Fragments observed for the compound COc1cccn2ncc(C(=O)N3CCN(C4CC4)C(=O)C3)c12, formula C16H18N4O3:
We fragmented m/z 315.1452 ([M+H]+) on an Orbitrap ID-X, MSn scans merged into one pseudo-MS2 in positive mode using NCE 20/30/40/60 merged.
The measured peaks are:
**Small (≤ 5 %)** 41.0386	50.0151	65.0385	76.0181	76.0307	95.0365	132.0318
**Medium (5–30 %)** 56.0494	67.0416	77.0260	79.0416	104.0369	139.0865	160.0267	315.1456
**Large (> 30 %)** 175.0503	178.0374
